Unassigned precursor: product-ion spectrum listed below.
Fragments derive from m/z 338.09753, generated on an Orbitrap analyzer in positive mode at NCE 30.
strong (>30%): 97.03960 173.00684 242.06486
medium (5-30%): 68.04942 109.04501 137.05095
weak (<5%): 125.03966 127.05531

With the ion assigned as [M+H]+, the free molecule has mass 338.09753 - 1.0073 = 337.0903.
40 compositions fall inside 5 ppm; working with C15H16FN3O3S (+1.8 ppm; RDBE 9).
Main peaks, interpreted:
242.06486 C11H13FNO2S+, loss of C4H4N2O
173.00684 C7H6FO2S+, loss of C8H11N3O
109.04501 C7H6F+, loss of C8H11N3O3S; fluorobenzyl
97.03960 C4H5N2O+, loss of C11H12FNO2S
68.04942 C4H6N+, loss of C11H11FN2O3S
Fragment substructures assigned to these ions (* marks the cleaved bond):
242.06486 *C1CCN(S(=O)(=O)c2ccc(F)cc2C)C1
173.00684 *S(=O)(=O)c1ccc(F)cc1C
109.04501 *c1ccc(F)cc1C
97.03960 *Oc1ccncn1
The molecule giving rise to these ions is Cc1cc(F)ccc1S(=O)(=O)N1CCC(Oc2ccncn2)C1 (C15H16FN3O3S).
